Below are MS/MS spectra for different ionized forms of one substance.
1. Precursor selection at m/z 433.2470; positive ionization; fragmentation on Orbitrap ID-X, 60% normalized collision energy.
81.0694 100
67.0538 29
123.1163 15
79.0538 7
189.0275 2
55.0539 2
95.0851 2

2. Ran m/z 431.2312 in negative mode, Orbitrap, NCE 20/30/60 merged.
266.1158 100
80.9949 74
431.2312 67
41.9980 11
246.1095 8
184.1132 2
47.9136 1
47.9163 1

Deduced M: 432.2397 from 433.2470 as [M+H]+; 432.2385 from 431.2312 as [M-H]-.
What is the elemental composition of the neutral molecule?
C22H32F4N2O2
Main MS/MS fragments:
from the [M+H]+ precursor, 123.1163 C9H15+; 81.0694 C6H9+; 79.0538 C6H7+; 67.0538 C5H7+
What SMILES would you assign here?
C1(C(C)NC(=O)C(F)(F)C(F)(F)C(=O)NC(C)C2CC3CCC2C3)CC2CCC1C2
